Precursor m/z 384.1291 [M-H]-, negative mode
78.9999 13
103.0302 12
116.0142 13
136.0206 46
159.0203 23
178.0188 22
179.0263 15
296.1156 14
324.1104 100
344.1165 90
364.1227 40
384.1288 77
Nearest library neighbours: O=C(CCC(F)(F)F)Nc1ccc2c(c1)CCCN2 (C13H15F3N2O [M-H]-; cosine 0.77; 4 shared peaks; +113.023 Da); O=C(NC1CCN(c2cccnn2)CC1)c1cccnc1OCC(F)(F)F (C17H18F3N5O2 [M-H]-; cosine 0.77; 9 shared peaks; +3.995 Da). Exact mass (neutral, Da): 385.1362. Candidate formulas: C16H18F3N5O3 (+0.5 ppm), C19H25F2NOS2 (+4.7 ppm), C15H24N5O3PS (+6.8 ppm), C12H23N3O11 (+8.1 ppm); 107 CHNOPSFCl formulas within 10 ppm. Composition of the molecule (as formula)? C16H18F3N5O3. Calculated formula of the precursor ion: C16H17F3N5O3-. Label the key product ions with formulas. 364.1227 C16H16F2N5O3-; 344.1165 C16H15FN5O3-; 324.1104 C16H14N5O3-; 179.0263 C8H4FN2O2-; 136.0206 C7H3FNO-. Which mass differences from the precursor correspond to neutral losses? FH (hydrogen fluoride) to 364.1227. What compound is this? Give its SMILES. COCc1nc2n(n1)CC(NC(=O)c1cccnc1OCC(F)(F)F)CC2. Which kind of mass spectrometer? Bruker timsTOF Pro 2. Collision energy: 20/40/60 eV combined. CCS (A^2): 200.4.
